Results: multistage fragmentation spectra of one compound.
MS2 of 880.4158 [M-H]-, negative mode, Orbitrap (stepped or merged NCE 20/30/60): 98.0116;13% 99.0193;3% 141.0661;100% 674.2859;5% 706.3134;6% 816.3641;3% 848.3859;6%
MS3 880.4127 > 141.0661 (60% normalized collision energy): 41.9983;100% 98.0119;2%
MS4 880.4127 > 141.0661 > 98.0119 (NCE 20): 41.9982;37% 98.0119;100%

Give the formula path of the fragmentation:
C49H54N9O7- -(C43H45N7O5)-> C6H9N2O2- -(C3H7)-> C3H2N2O2-
Formula: C49H55N9O7
Smiles: COC(=O)NC(C(=O)N1CCCC1c1ncc(-c2ccc3c(c2)OC(c2ccccc2)n2c-3cc3cc(-c4cnc(C5CCCN5C(=O)C(NC(=O)OC)C(C)C)[nH]4)ccc32)[nH]1)C(C)C
Name: Elbasvir
